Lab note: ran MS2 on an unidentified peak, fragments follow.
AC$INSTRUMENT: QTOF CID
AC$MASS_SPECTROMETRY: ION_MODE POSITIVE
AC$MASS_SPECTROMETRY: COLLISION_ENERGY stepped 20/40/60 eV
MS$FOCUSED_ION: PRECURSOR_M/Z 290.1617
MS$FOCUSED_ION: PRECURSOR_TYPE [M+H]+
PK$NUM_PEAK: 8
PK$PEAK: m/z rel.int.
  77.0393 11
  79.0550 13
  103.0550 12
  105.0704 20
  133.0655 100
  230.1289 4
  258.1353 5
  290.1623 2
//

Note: [M+H]+ assumed; M = 290.1617 - 1.0073 = 289.1544 Da.
Formula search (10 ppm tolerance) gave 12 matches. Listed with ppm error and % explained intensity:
C14H19N5O2 +1.9 ppm, 100%
C11H23ClF3N3 +4.0 ppm, 60%
C9H20ClN9 +4.9 ppm, 87%
C14H19N5O2 explains m/z 258.1353 as C13H16N5O+, a fragment for which C9H20ClN9 has no subformula.
Top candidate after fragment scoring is C14H19N5O2 at +1.9 ppm with RDBE 8.
Taking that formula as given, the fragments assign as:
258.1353 C13H16N5O+, loss of methanol (CH4O)
133.0655 C9H9O+, loss of C5H11N5O
105.0704 C8H9+, loss of C6H11N5O2
103.0550 C8H7+, loss of C6H13N5O2
79.0550 C6H7+, loss of C8H13N5O2
77.0393 C6H5+, loss of C8H15N5O2; phenyl
Candidate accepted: n1n[nH]nc1C(C)(COC)NC(=O)c1ccc(CC)cc1, C14H19N5O2.
